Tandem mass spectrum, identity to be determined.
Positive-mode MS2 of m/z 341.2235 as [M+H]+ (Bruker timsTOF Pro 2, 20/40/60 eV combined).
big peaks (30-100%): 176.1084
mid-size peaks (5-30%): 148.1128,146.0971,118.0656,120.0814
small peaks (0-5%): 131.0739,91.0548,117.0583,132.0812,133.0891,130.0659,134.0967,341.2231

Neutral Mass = 340.2151
Precursor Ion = C21H29N2O2+
Fragments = 176.1084 C11H14NO+, 148.1128 C10H14N+, 146.0971 C10H12N+, 120.0814 C8H10N+, 118.0656 C8H8N+
Diagnostic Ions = 91.0548 = benzyl/tropylium
Formula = C21H28N2O2
Rdbe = 9
Groups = secondary amine, aniline nitrogen, benzene ring, morpholine
Smiles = CCOC(CNCc1ccccc1N1CCOCC1)c1ccccc1
